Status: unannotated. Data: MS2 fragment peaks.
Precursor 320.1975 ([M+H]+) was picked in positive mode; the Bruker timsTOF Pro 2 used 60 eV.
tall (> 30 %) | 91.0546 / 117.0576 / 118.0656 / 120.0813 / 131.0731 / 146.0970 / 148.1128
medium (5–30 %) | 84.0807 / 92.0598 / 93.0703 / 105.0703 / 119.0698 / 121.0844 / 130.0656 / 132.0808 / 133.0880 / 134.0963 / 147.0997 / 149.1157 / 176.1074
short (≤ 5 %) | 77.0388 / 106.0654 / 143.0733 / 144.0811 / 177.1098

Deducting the [M+H]+ adduct from the precursor gives 320.1975 - 1.0073 = 319.1902 Da.
For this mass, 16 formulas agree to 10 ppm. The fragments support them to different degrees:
C17H25N3O3 +2.0 ppm, 91%
C15H22FN7 -5.8 ppm, 85%
C10H22FN9O2 +6.8 ppm, 59%
Most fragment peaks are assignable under C17H25N3O3, so it is kept (+2.0 ppm, RDBE 7).
Diagnostic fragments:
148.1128 C10H14N+, loss of C7H12N2O3
146.0970 C10H12N+, loss of C7H14N2O3
131.0731 C9H9N+, loss of C8H17N2O3
120.0813 C8H10N+, loss of C9H16N2O3
118.0656 C8H8N+, loss of C9H18N2O3
117.0576 C8H7N+, loss of C9H19N2O3
91.0546 C7H7+, loss of C10H19N3O3; benzyl/tropylium
Substructure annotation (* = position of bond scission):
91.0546 *Cc1ccccc1*
ID: O=C(NCc1ccccc1N1CCOCC1)N1CCCC(O)C1  FORMULA: C17H25N3O3
